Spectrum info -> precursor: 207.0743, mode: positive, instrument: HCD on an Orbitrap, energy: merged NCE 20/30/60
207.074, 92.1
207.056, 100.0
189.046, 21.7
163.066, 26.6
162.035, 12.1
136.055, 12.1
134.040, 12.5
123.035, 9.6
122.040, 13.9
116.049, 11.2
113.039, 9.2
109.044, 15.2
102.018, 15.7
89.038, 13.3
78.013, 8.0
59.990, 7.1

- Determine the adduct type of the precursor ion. [M+Na]+
- Provide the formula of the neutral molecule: C8H12N2O3
- Fragment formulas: 102.018 C3H4NO3+
- Resolved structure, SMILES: O=C(O)CN1CCN(C2CC2)C1=O
